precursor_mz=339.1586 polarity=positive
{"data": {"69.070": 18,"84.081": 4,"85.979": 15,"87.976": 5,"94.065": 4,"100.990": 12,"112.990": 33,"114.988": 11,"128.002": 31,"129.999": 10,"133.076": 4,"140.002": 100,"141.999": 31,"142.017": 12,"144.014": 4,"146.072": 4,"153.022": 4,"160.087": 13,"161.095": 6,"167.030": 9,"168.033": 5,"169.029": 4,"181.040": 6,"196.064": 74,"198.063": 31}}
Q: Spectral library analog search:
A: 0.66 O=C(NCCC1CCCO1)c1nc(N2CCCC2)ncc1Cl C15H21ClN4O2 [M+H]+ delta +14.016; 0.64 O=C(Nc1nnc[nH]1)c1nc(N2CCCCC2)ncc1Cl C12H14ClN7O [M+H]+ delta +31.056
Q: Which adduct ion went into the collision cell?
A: [M+H]+
Q: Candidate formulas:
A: C9H22F4N6OS (+0.4 ppm), C16H23ClN4O2 (+1.1 ppm), C11H23FN6O3S (-6.8 ppm); 53 CHNOPSFCl formulas within 10 ppm
Q: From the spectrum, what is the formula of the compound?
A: C16H23ClN4O2
Q: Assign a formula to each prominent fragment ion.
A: 196.064 C9H11ClN3+, 168.033 C7H7ClN3+, 160.087 C9H10N3+, 142.017 C5H5ClN3+, 140.002 C5H3ClN3+, 128.002 C4H3ClN3+, 112.990 C4H2ClN2+, 69.070 C5H9+
Q: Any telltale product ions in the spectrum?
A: 84.081 = tetrahydropyridinium (piperidine type)
Q: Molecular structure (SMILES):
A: COC1CCN(C(=O)c2nc(N3CCCCC3)ncc2Cl)CC1
Q: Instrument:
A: Bruker timsTOF Pro 2
Q: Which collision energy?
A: 60 eV
Q: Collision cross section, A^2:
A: 179.0
